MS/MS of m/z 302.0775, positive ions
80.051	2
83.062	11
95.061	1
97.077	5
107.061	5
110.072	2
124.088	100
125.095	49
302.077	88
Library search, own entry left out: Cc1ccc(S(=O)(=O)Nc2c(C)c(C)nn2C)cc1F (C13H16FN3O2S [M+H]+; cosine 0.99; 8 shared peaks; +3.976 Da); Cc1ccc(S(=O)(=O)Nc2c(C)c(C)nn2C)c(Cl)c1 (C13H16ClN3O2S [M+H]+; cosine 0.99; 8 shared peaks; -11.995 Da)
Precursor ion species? [M+H]+
Candidate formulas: C12H13F2N3O2S (+1.9 ppm), C17H10F3NO (-4.1 ppm), C12H16FN3OS2 (-5.5 ppm), C8H16ClN3O7 (+8.5 ppm), C10H17ClFNO6 (-8.7 ppm); 45 CHNOPSFCl formulas within 10 ppm
Formula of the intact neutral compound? C12H13F2N3O2S
RDB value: 7
What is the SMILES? Cc1nn(C)c(NS(=O)(=O)c2cc(F)cc(F)c2)c1C
Which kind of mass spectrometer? Bruker timsTOF Pro 2
CE: 20/40/60 eV combined
CCS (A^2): 162.1
